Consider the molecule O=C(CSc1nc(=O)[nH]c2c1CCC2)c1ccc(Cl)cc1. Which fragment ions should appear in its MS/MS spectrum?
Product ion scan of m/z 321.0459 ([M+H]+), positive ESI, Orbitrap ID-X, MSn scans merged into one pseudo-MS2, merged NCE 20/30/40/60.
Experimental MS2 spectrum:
138.9942;100 <C7H4ClO+>|321.0457;54 <C15H14ClN2O2S+>|75.0228;49 <C6H3+>|139.0055;38|129.0100;22|
125.0148;22 <C7H6Cl+>|110.9995;10 <C6H4Cl+>|74.0149;8 <C6H2+>|84.9838;4|135.0548;4 <C7H7N2O+>|
93.0334;3|53.0021;3|51.0229;3|94.0412;2|50.0150;2|
149.0705;2
